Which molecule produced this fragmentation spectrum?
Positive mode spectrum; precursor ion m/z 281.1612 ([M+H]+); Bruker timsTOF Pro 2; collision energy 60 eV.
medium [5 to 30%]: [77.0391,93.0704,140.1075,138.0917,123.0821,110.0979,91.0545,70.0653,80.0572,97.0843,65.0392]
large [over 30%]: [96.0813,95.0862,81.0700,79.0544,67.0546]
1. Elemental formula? C13H20N4O3
2. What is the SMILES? O=C(O)CCC1CCCN(C(=O)CCn2cncn2)C1
